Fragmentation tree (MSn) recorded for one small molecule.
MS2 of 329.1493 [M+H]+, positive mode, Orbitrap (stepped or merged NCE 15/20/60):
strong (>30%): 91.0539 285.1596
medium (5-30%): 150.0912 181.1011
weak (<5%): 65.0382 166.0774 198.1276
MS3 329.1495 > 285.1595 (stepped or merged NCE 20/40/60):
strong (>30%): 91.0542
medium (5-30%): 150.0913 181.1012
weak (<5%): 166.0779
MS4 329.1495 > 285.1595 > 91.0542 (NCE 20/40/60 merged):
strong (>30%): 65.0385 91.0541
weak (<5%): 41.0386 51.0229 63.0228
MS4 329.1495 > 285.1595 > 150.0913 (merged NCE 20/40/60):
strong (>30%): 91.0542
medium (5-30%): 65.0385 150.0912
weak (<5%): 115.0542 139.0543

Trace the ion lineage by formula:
C18H21N2O4+ -(CO2)-> C17H21N2O2+ -(C10H14N2O2)-> C7H7+
C18H21N2O4+ -(CO2)-> C17H21N2O2+ -(C8H9NO)-> C9H12NO+
Elemental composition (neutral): C18H20N2O4. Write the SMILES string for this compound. O=C(NC(CO)C(=O)NCc1ccccc1)OCc1ccccc1.
